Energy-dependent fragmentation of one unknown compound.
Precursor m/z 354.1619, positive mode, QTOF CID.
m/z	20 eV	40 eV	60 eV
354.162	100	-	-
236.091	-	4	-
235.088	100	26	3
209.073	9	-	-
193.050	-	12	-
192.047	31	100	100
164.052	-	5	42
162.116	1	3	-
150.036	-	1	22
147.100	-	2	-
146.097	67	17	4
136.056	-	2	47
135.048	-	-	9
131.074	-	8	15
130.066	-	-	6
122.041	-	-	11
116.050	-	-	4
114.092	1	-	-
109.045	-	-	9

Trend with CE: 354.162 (C20H21FN3O2+) dominant early, 192.047 (C10H7FNO2+) dominant late.
Q: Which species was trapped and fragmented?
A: [M+H]+
Q: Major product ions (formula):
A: 235.088 C12H12FN2O2+; 192.047 C10H7FNO2+; 164.052 C9H7FNO+; 150.036 C8H5FNO+; 136.056 C8H7FN+; 122.041 C7H5FN+
Q: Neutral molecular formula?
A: C20H20FN3O2
Q: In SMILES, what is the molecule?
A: CN1CCN(C(=O)c2cc3c(cc2F)NC(=O)CC3)Cc2ccccc21
